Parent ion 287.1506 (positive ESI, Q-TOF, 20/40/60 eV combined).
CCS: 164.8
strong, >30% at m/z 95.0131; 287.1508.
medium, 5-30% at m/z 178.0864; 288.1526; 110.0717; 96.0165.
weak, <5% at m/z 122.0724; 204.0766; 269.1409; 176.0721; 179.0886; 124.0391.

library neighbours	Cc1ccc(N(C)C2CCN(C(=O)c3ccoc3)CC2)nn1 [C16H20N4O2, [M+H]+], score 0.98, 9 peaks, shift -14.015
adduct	[M+H]+
formula	C15H18N4O2
smiles	Cc1ccc(NC2CCN(C(=O)c3ccoc3)CC2)nn1
name	N-[1-(furan-3-carbonyl)piperidin-4-yl]-6-methylpyridazin-3-amine
